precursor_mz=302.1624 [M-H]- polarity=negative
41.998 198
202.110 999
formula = C15H21N5O2
neutral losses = C5H8O2 (a Boc group, as isobutene + CO2) to 202.110
smiles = C1CN(c2ncnc3cc[nH]c23)CCN1C(=O)OC(C)(C)C
instrument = Orbitrap ID-X
collision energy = 45% (normalized)
